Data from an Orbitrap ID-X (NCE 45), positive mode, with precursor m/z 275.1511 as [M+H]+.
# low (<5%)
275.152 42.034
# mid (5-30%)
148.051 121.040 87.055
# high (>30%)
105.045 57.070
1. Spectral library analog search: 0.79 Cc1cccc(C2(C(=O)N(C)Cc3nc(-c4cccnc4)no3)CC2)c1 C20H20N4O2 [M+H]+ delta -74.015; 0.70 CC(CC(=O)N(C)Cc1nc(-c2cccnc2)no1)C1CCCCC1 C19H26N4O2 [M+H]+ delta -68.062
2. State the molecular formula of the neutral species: C14H18N4O2
3. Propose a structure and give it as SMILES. CC(NC(=O)C(C)(C)C)c1nc(-c2ccncc2)no1
